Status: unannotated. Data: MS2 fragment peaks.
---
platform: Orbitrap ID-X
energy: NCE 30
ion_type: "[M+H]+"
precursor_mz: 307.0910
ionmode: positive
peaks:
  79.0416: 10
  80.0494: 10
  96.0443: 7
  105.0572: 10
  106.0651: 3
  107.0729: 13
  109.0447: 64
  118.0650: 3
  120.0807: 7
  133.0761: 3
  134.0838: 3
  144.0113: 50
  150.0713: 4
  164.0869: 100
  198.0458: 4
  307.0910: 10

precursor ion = C15H16FN2O2S+
fragments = 198.0458 C8H10N2O2S+, 164.0869 C10H11FN+, 150.0713 C9H9FN+, 144.0113 C5H6NO2S+, 109.0447 C7H6F+, 105.0572 C7H7N+, 80.0494 C5H6N+, 79.0416 C5H5N+
diagnostic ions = 109.0447 = fluorobenzyl
formula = C15H15FN2O2S
groups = sulfonamide; benzene ring; pyridine; aryl fluoride
smiles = O=S(=O)(c1cccnc1)N(Cc1ccc(F)cc1)C1CC1
